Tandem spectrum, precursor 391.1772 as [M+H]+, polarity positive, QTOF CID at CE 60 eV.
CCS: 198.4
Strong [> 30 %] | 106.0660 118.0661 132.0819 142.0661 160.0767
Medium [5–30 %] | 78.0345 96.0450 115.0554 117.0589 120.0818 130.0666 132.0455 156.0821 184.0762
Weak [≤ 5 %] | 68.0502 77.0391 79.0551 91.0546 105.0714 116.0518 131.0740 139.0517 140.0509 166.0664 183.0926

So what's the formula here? C22H22N4O3. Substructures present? amide; imide; aniline nitrogen; urea; benzene ring. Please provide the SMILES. c1ccc(CN2CCc3ccccc32)c(NC(=O)C2CC3(C2)NC(=O)NC3=O)c1. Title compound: N-{2-[(2,3-dihydro-1H-indol-1-yl)methyl]phenyl}-6,8-dioxo-5,7-diazaspiro[3.4]octane-2-carboxamide.
